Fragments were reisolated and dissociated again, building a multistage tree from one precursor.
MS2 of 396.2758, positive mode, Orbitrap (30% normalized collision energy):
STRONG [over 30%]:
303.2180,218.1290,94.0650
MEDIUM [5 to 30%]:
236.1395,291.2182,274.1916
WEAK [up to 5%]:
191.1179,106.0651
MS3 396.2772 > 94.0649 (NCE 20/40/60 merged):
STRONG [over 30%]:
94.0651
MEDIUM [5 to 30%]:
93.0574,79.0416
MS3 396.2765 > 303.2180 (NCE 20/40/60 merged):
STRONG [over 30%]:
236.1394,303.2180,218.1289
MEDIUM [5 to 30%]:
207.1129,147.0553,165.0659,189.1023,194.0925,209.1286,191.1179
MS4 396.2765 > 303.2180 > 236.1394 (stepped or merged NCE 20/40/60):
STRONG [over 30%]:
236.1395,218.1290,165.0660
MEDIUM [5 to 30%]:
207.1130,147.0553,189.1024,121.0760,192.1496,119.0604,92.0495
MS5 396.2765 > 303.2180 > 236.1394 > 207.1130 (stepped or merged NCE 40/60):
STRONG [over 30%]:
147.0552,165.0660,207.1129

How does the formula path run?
C23H34N5O+ -(C17H26N4O)-> C6H8N+
C23H34N5O+ -(C6H7N)-> C17H27N4O+
Q: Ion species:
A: [M+H]+
Q: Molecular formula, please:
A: C23H33N5O
Q: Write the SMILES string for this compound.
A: CCCn1nc(C(=O)N2CCCCC2)c2c1CCC(NCCc1ccncc1)C2
